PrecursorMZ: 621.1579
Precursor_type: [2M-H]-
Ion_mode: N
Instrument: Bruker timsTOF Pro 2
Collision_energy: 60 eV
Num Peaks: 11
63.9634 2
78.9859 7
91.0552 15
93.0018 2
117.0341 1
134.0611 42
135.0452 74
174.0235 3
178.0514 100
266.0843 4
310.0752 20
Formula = C14H17NO5S
Name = 3-{[(1,1-dioxo-1lambda6-thian-3-yl)carbamoyl]methyl}benzoic acid
Smiles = O=C(Cc1cccc(C(=O)O)c1)NC1CCCS(=O)(=O)C1
